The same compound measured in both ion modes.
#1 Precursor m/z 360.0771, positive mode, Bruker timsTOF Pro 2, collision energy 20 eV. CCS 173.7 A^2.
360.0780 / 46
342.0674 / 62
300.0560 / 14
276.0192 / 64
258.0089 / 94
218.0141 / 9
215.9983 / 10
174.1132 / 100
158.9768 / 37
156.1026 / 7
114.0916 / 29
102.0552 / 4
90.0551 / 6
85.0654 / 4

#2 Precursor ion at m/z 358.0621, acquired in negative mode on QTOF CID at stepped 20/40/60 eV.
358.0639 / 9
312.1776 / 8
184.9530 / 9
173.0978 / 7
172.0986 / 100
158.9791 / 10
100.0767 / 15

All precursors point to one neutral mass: 359.0698 from 360.0771 as [M+H]+; 359.0694 from 358.0621 as [M-H]-.
Question: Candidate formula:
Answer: C16H19Cl2NO4
Question: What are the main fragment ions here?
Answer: from the [M-H]- precursor, 172.0986 C8H14NO3-, 158.9791 C7H5Cl2-, 100.0767 C5H10NO-
Question: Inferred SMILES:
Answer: O=C(O)CCN(C(=O)Cc1c(Cl)cccc1Cl)C1CCOCC1
